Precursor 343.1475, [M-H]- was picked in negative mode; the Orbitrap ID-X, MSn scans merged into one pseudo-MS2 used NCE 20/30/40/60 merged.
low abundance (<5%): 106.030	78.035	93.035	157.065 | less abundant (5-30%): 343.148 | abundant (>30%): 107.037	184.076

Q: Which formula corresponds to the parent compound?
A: C19H24N2O2S
Q: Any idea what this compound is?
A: 1-(4-phenoxyphenyl)-3-[3-(propan-2-yloxy)propyl]thiourea
Q: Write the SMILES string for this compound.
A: CC(C)OCCCNC(=S)Nc1ccc(Oc2ccccc2)cc1
